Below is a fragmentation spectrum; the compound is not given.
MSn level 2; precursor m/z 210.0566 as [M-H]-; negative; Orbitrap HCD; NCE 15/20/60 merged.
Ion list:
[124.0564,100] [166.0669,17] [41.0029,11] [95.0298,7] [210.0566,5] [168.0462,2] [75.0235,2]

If [M-H]- is correct, the neutral compound is 210.0566 + 1.0073 = 211.0639 Da.
Exam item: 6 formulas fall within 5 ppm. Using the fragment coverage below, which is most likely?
C8H12F3NS -1.8 ppm, 77%
C13H9NO2 +2.6 ppm, 9%
C10H10FNO3 -2.8 ppm, 100%
The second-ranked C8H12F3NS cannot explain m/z 166.0669, whereas C10H10FNO3 assigns it as C9H9FNO-.
We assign C10H10FNO3, which fits the MS/MS peaks best (-2.8 ppm; RDBE = 6).
Fragment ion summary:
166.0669 C9H9FNO-, loss of carbon dioxide (CO2)
124.0564 C7H7FN-, loss of C3H2O3
95.0298 C6H4F-, loss of C4H5NO3
41.0029 C2HO-, loss of C8H8FNO2
Answer: 3-fluoro-2-(N-methylacetamido)benzoic acid; C10H10FNO3; CC(=O)N(C)c1c(F)cccc1C(=O)O
